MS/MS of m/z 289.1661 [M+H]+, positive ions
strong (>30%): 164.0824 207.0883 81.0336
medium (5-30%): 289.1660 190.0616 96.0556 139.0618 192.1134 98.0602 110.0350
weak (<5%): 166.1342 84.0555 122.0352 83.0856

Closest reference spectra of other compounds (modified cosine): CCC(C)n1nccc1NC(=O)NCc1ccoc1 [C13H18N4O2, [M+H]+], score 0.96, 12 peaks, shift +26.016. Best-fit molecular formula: C15H20N4O2. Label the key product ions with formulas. 207.0883 C9H11N4O2+; 190.0616 C9H8N3O2+; 164.0824 C8H10N3O+; 96.0556 C4H6N3+; 81.0336 C5H5O+. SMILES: O=C(NCc1ccoc1)Nc1ccnn1C1CCCCC1. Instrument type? Bruker timsTOF Pro 2. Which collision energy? 20 eV. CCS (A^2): 166.5.
